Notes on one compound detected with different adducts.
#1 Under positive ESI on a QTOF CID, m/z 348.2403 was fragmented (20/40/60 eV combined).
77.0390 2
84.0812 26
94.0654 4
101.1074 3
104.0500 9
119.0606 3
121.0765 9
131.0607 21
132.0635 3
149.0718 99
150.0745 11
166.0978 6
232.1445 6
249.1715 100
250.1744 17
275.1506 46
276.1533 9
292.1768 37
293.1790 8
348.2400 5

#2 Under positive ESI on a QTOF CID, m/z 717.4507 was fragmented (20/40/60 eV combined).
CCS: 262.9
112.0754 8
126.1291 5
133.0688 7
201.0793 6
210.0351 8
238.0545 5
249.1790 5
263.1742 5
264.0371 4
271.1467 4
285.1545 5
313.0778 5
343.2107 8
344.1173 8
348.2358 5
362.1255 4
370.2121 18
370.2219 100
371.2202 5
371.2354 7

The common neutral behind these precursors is 347.2330 from 348.2403 as [M+H]+; 347.2307 from 717.4507 as [2M+Na]+.
- Neutral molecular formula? C18H29N5O2
- Assign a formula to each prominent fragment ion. from the [2M+Na]+ precursor, 370.2219 C18H29N5NaO2+, 112.0754 C6H10NO+
- Write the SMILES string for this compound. C1(NC(=O)c2cncnc2C(C)C)CCN(C(=O)NC(C)(C)C)CC1
